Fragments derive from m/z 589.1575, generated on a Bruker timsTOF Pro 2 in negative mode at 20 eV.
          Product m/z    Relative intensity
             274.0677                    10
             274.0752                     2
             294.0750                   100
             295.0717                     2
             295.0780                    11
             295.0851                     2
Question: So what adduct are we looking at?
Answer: [2M-H]-
Question: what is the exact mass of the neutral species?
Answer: 295.0820
Question: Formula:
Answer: C15H12F3NO2
Question: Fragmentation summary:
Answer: 294.0750 C15H11F3NO2-
